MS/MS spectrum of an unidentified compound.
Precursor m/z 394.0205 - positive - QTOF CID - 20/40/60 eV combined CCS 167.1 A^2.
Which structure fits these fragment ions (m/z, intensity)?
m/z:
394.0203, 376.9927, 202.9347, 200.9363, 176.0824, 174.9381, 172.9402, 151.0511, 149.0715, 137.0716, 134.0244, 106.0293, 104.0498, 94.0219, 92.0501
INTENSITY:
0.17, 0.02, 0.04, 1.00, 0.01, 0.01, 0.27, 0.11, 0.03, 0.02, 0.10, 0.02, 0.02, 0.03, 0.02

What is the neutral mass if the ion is [M+H]+? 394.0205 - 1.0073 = 393.0132 Da.
The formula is C16H13BrFN3O3 (+2.0 ppm, RDBE 11).
Peak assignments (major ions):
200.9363 C7H3BrFO+, loss of C9H11N3O2
172.9402 C6H3BrF+, loss of C10H11N3O3
Substructure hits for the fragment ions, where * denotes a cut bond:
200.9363 *C(=O)c1cc(F)ccc1Br
172.9402 *c1cc(F)ccc1Br
Hit: 5-[2-(2-bromo-5-fluorobenzoyl)-2-azabicyclo[2.1.1]hexan-5-yl]-1,3-oxazole-4-carboxamide, C16H13BrFN3O3, NC(=O)c1ncoc1C1C2CC1N(C(=O)c1cc(F)ccc1Br)C2
